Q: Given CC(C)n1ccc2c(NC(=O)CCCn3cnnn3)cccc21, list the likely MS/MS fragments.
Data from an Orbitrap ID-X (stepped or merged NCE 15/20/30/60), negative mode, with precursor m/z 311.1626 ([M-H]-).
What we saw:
69.0200 100 CHN4-
109.0400 34
173.1075 27 C11H13N2-
130.0529 20 C8H6N2-
283.1554 14
311.1630 14 C16H19N6O-
41.0140 6
42.0093 4
